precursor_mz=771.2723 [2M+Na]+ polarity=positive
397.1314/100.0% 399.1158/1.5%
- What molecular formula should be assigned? C18H22N4O3S
- MS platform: Bruker timsTOF Pro 2
- CE: 20/40/60 eV combined
- Collision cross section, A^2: 275.8
